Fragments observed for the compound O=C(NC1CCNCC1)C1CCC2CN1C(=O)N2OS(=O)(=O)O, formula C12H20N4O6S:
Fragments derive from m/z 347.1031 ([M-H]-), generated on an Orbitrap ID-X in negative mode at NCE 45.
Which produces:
79.9566	79
95.9515	100
96.9593	29
347.1019	6	C12H19N4O6S-
